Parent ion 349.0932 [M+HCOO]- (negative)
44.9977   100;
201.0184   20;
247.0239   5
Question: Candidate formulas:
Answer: C7H18F2N6OS2 (-0.5 ppm), C12H12F4N4O (+0.9 ppm), C16H16O6 (+1.0 ppm), C17H20OS2 (-1.8 ppm), C10H17F4N2O2P (-4.5 ppm); 28 CHNOPSFCl formulas within 5 ppm
Question: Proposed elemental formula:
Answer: C16H16O6
Question: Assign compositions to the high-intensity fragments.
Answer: 201.0184 C11H5O4-
Question: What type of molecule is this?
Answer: Coumarins and derivatives
Question: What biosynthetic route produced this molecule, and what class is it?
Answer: Shikimates and Phenylpropanoids; Coumarins; Furocoumarins
Question: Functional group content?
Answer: alcohol, benzene ring, furan
Question: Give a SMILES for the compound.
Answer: CC(C)(O)C(O)COc1c2ccoc2cc2oc(=O)ccc12
Question: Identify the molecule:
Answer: Oxypeucedanin
Question: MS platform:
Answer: Orbitrap ID-X
Question: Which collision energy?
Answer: NCE 20
